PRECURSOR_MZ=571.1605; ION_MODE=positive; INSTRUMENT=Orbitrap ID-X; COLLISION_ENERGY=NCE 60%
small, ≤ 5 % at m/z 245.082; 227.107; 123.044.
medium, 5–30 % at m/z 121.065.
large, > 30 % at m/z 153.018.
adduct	[M+H]+
formula	C32H26O10
class	Phenylpropanoids and polyketides > Flavonoids > Biflavonoids and polyflavonoids
np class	Shikimates and Phenylpropanoids / Flavonoids / Flavanones
smiles	COc1ccc(C2Oc3cc(O)cc(O)c3C(=O)C2C2C(=O)c3c(O)cc(O)cc3OC2c2ccc(OC)cc2)cc1
name	(-)-CHAMAEJASMENIN B
main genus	Stellera
